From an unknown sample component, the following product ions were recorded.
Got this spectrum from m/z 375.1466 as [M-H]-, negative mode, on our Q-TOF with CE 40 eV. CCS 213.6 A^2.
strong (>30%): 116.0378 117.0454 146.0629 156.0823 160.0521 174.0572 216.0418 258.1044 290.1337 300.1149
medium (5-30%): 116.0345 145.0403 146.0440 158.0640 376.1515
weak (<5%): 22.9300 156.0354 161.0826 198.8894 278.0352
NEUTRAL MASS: 376.1535
PRECURSOR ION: C21H19N4O3-
FRAGMENTS: 300.1149 C19H14N3O-, 258.1044 C17H12N3-, 160.0521 C8H6N3O-, 156.0823 C11H10N-, 146.0629 C9H8NO-, 145.0403 C8H5N2O-, 117.0454 C7H5N2-, 116.0378 C7H4N2-
FORMULA: C21H20N4O3
RDBE: 14
GROUPS: amide; lactam; benzene ring; morpholine; pyrazole
SMILES: c12ccccc1C(CC1COCC(=O)N1)CN2C(=O)c1ccc2[nH]ncc2c1
